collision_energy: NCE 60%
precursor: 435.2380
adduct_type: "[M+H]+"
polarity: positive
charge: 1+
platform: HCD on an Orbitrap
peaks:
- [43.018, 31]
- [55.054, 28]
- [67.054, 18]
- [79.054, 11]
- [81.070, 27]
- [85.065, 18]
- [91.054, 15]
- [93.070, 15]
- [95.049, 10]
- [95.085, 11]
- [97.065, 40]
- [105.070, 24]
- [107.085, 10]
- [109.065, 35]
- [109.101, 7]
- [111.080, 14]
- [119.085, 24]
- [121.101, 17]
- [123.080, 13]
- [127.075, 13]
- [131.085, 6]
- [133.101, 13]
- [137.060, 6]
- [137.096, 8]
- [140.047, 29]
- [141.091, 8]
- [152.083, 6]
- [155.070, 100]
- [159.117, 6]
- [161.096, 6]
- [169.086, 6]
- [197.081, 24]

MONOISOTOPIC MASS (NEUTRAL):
434.2305
What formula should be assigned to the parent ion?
C24H35O7+
Top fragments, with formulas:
155.070 C8H11O3+; 109.065 C7H9O+; 97.065 C6H9O+
Assign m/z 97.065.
C6H9O+
The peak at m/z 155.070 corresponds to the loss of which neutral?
C16H24O4
Which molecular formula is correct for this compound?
C24H34O7
What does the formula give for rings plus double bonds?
8
Any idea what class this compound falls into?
Lipids and lipid-like molecules > Fatty Acyls > Fatty alcohols
Biosynthetic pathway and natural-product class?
Polyketides / Linear polyketides / Open-chain polyketides
Annotated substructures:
alcohol; methoxy; epoxide
Predicted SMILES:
COc1c(C)c(C(C)(O)C(O)C(C)=CC(C)=CC2(C)OC(C)C3(C)OC23)oc(=O)c1C
Can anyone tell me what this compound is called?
Verrucosidinol
